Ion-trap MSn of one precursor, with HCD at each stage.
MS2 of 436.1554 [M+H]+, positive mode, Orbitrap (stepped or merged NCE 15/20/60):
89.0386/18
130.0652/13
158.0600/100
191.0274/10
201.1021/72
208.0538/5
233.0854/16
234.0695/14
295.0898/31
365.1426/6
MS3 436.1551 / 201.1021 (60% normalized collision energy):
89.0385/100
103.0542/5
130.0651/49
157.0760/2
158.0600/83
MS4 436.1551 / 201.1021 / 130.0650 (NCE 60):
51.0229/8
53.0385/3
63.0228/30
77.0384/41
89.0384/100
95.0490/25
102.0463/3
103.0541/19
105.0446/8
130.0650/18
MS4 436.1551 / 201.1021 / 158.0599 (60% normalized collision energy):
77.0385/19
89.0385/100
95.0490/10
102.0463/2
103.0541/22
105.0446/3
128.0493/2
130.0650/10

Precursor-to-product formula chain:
C21H22N7O2S+, minus C9H9N5OS gives C12H13N2O+, minus C3H5NO gives C9H8N+
C21H22N7O2S+, minus C9H9N5OS gives C12H13N2O+, minus C2H5N gives C10H8NO+
Q: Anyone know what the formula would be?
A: C21H21N7O2S
Q: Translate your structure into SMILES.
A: Cn1c(C(=O)NCCNC(=O)c2c(-n3cnnn3)sc3c2CCC3)cc2ccccc21
